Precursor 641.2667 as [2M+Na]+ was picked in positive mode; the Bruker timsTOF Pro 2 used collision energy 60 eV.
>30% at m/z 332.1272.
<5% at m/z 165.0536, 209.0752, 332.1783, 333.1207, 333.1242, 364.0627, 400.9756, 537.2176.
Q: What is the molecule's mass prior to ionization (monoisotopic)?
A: 309.1376
Q: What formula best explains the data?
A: C16H20FNO4
Q: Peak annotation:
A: 332.1272 C16H20FNNaO4+
Q: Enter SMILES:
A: CC(Cc1cccc(F)c1)C(=O)N1CCOC(CC(=O)O)C1
